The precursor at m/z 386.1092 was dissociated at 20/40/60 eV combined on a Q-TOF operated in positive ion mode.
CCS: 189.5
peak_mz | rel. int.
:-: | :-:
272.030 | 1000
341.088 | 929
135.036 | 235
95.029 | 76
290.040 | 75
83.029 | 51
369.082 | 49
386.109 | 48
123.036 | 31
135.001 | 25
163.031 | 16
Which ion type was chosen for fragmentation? [M+H]+
Calculate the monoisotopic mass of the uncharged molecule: 385.1009
Proposed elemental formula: C18H16FN5O2S
Report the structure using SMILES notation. NC(=O)C1CCCN1C(=O)c1nc(-c2cccs2)n(-c2ccc(F)cc2)n1
